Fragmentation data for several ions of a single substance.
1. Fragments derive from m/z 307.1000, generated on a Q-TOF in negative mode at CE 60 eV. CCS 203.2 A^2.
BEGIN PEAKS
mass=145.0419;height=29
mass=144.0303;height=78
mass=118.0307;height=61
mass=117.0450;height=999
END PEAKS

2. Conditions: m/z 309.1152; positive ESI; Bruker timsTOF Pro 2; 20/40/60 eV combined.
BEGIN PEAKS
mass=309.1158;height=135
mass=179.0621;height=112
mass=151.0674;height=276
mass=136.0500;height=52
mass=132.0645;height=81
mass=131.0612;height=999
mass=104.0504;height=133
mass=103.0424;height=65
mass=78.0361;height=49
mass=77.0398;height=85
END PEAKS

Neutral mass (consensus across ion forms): 308.1073 from 307.1000 as [M-H]-, 308.1079 from 309.1152 as [M+H]+
{"formula": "C17H13FN4O", "fragments": "from the [M-H]- precursor, 117.0450 C7H5N2-", "smiles": "Cc1ccc(-c2noc(CNc3ccc(C#N)cc3)n2)cc1F"}
